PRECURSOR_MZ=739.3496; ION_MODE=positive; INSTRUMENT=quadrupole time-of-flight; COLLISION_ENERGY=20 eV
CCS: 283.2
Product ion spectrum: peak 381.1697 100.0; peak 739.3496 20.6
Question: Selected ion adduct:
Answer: [2M+Na]+
Question: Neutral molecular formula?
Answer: C22H22N4O
Question: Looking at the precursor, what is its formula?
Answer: C44H44N8NaO2+
